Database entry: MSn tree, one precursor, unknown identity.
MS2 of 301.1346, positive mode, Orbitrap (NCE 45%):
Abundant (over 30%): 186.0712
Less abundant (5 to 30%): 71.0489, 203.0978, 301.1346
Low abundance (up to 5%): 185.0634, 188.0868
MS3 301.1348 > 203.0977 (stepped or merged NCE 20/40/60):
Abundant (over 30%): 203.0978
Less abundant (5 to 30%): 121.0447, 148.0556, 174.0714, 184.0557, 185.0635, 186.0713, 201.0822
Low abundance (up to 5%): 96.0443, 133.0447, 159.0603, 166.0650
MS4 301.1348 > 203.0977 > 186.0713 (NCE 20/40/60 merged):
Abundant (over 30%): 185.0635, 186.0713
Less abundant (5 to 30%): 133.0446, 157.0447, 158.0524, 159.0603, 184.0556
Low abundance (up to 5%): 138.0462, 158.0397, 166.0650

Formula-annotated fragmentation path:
C17H18FN2O2+ -(C5H6O2)-> C12H12FN2+ -(H3N)-> C12H9FN+
Question: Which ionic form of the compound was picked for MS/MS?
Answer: [M+H]+
Question: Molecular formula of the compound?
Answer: C17H17FN2O2
Question: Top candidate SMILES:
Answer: O=C(NCc1cccnc1-c1ccc(F)cc1)C1CCCO1
Question: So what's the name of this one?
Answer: N-{[2-(4-FLUOROPHENYL)PYRIDIN-3-YL]METHYL}OXOLANE-2-CARBOXAMIDE
